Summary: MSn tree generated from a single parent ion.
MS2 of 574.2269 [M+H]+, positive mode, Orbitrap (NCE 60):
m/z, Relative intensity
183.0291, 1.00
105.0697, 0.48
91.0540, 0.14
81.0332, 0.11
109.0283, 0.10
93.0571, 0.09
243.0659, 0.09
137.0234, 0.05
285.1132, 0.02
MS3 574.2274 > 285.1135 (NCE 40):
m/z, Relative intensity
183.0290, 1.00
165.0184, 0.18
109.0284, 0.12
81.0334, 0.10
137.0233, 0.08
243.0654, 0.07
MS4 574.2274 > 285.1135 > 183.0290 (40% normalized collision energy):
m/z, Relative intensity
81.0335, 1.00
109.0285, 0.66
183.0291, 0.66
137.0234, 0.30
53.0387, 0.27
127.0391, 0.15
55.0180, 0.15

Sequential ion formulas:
C33H36NO6S+ -(C16H19NO2S)-> C17H17O4+
Give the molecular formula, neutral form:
C33H35NO6S
Class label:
Benzenoids > Benzene and substituted derivatives > Anilides
Translate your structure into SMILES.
CC(C)c1ccccc1Cc1cc(C(=O)Nc2ccc(S(=O)(=O)c3ccccc3C(C)(C)C)cc2)c(O)c(O)c1O
Chemical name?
TW-37
